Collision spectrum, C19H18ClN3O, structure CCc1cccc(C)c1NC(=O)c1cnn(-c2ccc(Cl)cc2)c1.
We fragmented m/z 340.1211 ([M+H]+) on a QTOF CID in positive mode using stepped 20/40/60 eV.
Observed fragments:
above 30% of base peak at m/z 205.018 / 340.122.
5-30% at m/z 111.000 / 138.011 / 142.053 / 150.011 / 179.038.
below 5% at m/z 123.000 / 163.007 / 177.022 / 178.008 / 179.003.
